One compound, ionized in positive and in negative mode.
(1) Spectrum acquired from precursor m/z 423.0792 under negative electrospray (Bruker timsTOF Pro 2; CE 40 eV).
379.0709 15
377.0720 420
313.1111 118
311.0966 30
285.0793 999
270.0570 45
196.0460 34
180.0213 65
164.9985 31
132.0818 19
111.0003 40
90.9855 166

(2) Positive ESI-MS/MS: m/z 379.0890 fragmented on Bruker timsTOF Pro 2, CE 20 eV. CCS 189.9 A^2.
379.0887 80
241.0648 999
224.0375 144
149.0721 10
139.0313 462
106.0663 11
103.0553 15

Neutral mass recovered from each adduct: 378.0810 from 423.0792 as [M+HCOO]-; 378.0817 from 379.0890 as [M+H]+.
{"formula": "C18H19ClN2O3S", "fragments": "from the [M+HCOO]- precursor, 377.0720 C18H18ClN2O3S-, 313.1111 C18H18ClN2O-, 285.0793 C16H14ClN2O-, 180.0213 C9H7ClNO-, 90.9855 C2H3O2S-", "smiles": "CC(NC(=O)c1cccc(N2CCCS2(=O)=O)c1)c1ccc(Cl)cc1", "name": "N-[1-(4-chlorophenyl)ethyl]-3-(1,1-dioxo-1lambda6,2-thiazolidin-2-yl)benzamide"}
